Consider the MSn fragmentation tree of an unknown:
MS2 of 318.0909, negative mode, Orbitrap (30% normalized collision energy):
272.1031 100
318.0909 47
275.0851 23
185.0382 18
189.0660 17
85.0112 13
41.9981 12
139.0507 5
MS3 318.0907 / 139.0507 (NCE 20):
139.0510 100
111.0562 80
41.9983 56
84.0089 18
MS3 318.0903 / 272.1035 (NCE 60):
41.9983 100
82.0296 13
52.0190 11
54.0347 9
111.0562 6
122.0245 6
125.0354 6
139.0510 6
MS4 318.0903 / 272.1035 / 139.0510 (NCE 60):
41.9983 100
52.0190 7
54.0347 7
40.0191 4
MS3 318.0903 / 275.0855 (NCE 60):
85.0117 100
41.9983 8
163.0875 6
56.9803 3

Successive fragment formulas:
C15H16N3O3S-, minus C9H9NOS gives C6H7N2O2-
C15H16N3O3S-, minus CH2S gives C14H14N3O3-, minus C8H7NO gives C6H7N2O2-
C15H16N3O3S-, minus CHNO gives C14H15N2O2S-
1. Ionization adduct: [M-H]-
2. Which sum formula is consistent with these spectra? C15H17N3O3S
3. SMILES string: O=C(CN1C(=O)NC2(CCSC2)C1=O)NCc1ccccc1
